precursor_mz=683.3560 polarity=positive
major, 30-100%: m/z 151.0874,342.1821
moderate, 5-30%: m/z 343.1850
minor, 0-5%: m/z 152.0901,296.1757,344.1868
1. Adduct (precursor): [2M+H]+
2. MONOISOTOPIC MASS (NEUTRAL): 341.1739
3. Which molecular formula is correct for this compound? C19H23N3O3
4. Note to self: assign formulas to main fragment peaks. 342.1821 C19H24N3O3+; 151.0874 C8H11N2O+
5. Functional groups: carboxylic acid, amide, benzene ring, pyrrolidine, pyrazole
6. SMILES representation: CCn1nc(C)c(C(=O)N2CCC(C(=O)O)(c3ccccc3)C2)c1C
7. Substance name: 1-(1-ethyl-3,5-dimethyl-1H-pyrazole-4-carbonyl)-3-phenylpyrrolidine-3-carboxylic acid
8. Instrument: Bruker timsTOF Pro 2
9. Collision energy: 40 eV
10. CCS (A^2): 266.1
